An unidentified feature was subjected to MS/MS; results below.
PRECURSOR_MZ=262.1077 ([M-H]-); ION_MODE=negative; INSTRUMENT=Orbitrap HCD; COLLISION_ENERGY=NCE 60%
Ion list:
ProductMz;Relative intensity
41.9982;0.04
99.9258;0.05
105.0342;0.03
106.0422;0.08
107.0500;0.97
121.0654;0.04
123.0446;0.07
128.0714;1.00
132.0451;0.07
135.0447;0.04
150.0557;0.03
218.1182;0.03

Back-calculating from [M-H]-, 262.1077 + 1.0073 yields a neutral mass of 263.1150 Da.
Of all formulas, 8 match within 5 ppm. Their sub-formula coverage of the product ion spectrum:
C9H18ClN5O2 +0.3 ppm, 90%
C8H18N5O3P +1.0 ppm, 94%
C7H14FN7O3 +2.9 ppm, 97%
C14H17NO4 -3.0 ppm, 98%
C14H17NO4 was retained as the molecular formula: -3.0 ppm, RDBE 7, best fragment agreement.
Going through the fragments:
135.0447 C8H7O2-, loss of C6H9NO2
132.0451 C8H6NO-, loss of C6H10O3
128.0714 C6H10NO2-, loss of C8H6O2
123.0446 C7H7O2-, loss of C7H9NO2
107.0500 C7H7O-, loss of C7H9NO3
106.0422 C7H6O-, loss of C7H10NO3
41.9982 CNO-, loss of C13H16O3; cyanate
Pretty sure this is Cc1ccc(O)c(C(=O)N2CCC(C(=O)O)CC2)c1 - formula checks out as C14H17NO4.
